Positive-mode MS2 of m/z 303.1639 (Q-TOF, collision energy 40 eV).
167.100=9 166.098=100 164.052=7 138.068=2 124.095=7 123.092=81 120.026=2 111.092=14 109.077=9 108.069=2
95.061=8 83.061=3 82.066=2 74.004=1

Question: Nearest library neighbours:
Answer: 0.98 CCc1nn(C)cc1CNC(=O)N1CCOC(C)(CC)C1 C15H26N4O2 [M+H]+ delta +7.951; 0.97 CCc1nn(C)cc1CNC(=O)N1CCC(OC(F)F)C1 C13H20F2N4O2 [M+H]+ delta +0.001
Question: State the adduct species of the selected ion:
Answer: [M+H]+
Question: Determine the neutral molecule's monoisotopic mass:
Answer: 302.1554
Question: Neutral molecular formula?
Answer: C13H20F2N4O2
Question: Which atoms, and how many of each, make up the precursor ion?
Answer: C13H21F2N4O2+
Question: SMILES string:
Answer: CCc1nn(C)cc1CNC(=O)N1CCOC(C(F)F)C1
